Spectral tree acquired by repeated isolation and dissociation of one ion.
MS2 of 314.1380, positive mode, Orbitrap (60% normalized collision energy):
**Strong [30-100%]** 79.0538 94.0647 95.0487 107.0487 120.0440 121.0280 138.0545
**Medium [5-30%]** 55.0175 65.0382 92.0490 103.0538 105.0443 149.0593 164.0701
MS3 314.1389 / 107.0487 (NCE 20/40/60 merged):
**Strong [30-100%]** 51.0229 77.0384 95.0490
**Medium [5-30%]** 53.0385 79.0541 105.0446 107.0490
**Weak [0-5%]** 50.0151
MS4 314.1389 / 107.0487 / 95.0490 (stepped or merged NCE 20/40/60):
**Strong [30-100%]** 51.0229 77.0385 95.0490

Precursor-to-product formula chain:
C18H20NO4+, minus C11H13NO3 gives C7H7O+, minus C gives C6H7O+
Question: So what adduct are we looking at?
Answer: [M+H]+
Question: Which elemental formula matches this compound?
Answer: C18H19NO4
Question: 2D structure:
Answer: c1ccccc1OCCC(=O)Nc1cccc(C(=O)OCC)c1
